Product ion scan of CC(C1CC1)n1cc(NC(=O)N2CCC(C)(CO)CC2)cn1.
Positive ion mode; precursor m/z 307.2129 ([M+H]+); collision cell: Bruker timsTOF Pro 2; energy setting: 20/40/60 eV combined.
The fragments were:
239.1507 -- 100 (C11H19N4O2+)
130.1231 -- 33 (C7H16NO+)
307.2132 -- 24 (C16H27N4O2+)
110.0353 -- 14 (C4H4N3O+)
178.0980 -- 11 (C9H12N3O+)
112.1125 -- 11 (C7H14N+)
156.1022 -- 7 (C8H14NO2+)
69.0703 -- 6 (C5H9+)
70.0657 -- 4 (C4H8N+)
83.0859 -- 3 (C6H11+)
